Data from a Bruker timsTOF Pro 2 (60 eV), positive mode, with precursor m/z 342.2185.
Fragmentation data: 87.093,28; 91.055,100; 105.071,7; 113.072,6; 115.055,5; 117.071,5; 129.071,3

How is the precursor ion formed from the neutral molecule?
[M+H]+
Best-fit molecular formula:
C20H27N3O2
Canonical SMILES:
O=C(NC(Cc1ccccc1)C1CC1)N1CCN(C(=O)C2CC2)CC1
Name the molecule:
4-cyclopropanecarbonyl-N-(1-cyclopropyl-2-phenylethyl)piperazine-1-carboxamide
